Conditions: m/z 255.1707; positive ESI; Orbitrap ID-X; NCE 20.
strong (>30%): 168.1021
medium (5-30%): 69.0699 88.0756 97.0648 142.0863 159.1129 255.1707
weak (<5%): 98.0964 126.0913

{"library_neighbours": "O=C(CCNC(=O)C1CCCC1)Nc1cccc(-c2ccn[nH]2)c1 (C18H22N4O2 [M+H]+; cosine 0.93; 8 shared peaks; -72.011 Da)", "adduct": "[M+H]+", "formula": "C13H22N2O3", "fragments": "168.1021 C9H14NO2+, 159.1129 C7H15N2O2+, 142.0863 C7H12NO2+, 88.0756 C4H10NO+, 69.0699 C5H9+", "neutral_losses": "C4H9NO (morpholine) to 168.1021", "smiles": "O=C(NCCC(=O)N1CCOCC1)C1CCCC1"}
